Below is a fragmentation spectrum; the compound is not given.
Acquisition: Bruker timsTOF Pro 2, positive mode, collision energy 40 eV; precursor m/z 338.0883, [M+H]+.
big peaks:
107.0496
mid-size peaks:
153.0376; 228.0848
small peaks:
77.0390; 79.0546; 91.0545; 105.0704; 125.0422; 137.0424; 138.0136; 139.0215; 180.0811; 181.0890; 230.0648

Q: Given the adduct [M+H]+, what is the neutral mass? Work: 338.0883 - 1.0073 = 337.0810 Da.
80 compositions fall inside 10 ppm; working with C16H19NO3S2 (+1.2 ppm; RDBE 8).
Taking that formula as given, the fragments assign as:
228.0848 C14H14NS+, loss of C2H6O3S
153.0376 C8H9OS+, loss of C8H11NO2S
137.0424 C8H9S+, loss of C8H11NO3S
77.0390 C6H5+, loss of C10H15NO3S2; phenyl
Fragment-to-structure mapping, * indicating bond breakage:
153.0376 *Cc1ccc(S(C)=O)cc1
Correct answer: CCS(=O)(=O)c1ccccc1NCc1ccc(S(C)=O)cc1 with formula C16H19NO3S2
